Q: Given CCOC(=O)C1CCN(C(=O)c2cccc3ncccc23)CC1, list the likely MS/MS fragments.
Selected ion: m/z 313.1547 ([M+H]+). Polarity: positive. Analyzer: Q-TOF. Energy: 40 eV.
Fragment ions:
high at m/z 158.061 [C10H8NO+].
mid at m/z 130.065 [C9H8N+].
low at m/z 129.057 [C9H7N+].
